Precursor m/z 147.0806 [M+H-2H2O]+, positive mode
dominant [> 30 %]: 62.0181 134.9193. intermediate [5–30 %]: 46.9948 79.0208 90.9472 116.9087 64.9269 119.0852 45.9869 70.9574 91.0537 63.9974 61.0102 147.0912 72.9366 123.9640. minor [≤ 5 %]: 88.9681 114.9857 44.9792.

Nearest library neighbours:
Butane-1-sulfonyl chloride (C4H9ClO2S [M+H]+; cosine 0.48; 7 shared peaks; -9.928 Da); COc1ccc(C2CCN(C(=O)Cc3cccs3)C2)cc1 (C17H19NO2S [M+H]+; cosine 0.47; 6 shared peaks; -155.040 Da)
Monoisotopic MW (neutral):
182.0943
Candidate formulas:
C10H14O3 (+0.9 ppm), C8H16F2S (+2.1 ppm)
MolecularFormula:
C10H14O3
Instrument:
Orbitrap ID-X
Collision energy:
NCE 30
